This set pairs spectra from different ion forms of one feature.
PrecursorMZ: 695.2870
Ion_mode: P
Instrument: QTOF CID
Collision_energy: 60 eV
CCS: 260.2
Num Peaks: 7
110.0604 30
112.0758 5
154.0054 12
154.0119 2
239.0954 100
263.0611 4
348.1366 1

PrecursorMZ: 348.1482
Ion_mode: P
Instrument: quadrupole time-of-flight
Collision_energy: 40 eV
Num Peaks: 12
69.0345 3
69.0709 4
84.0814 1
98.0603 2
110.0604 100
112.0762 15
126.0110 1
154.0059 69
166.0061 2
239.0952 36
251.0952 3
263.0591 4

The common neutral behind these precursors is 347.1399 from 695.2870 as [2M+H]+; 347.1409 from 348.1482 as [M+H]+.
Formula: C18H22ClN3O2
Fragments: from the [2M+H]+ precursor, 239.0954 C12H16ClN2O+, 154.0054 C7H5ClNO+, 112.0758 C6H10NO+, 110.0604 C6H8NO+
Smiles: Cc1nc(CNc2ccc(C(=O)N3CCCCC3)c(Cl)c2)oc1C
